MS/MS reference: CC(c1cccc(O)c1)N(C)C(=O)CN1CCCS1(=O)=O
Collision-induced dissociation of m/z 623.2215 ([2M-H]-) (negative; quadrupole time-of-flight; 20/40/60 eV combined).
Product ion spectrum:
119.0498 138
191.0500 31
247.1460 20
311.1070 999
